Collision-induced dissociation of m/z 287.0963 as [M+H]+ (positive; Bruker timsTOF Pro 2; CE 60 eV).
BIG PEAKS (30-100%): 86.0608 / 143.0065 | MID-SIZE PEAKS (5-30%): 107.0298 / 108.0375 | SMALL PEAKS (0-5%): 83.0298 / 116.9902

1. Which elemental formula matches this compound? C13H16ClFN2O2
2. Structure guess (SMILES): CN(Cc1ccc(F)cc1Cl)C(=O)C1COCCN1
